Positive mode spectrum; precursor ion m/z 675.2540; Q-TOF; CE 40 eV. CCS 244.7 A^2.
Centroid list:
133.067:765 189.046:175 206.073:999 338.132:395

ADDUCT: [2M+H]+
FORMULA: C19H16FN3O2
FRAGMENTS: 206.073 C10H9FN3O+; 189.046 C10H6FN2O+
GROUPS: amide; phenol; benzene ring; pyrazole; aryl fluoride
SMILES: O=C(NC1CCc2ccc(O)cc21)c1c[nH]nc1-c1ccccc1F
